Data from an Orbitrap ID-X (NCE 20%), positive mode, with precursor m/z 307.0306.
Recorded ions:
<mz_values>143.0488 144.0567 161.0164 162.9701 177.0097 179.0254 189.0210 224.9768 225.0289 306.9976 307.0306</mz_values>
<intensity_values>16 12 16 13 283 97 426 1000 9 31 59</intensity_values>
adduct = [M+H]+
formula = C14H11ClN2O2S
smiles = Cc1ccn(S(=O)(=O)c2ccc(Cl)c3ccccc23)n1
name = 1-[(4-chloronaphthalen-1-yl)sulfonyl]-3-methyl-1H-pyrazole
